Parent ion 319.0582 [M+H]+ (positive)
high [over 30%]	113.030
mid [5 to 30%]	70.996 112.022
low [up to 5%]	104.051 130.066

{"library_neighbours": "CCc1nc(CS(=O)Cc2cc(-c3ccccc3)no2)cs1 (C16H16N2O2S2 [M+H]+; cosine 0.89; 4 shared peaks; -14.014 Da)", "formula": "C15H14N2O2S2", "fragments": "113.030 C5H7NS+; 112.022 C5H6NS+", "groups": "benzene ring; thiazole", "smiles": "Cc1nc(CS(=O)Cc2cc(-c3ccccc3)no2)cs1", "instrument": "Bruker timsTOF Pro 2", "collision_energy": "60 eV", "ccs": "165.0"}
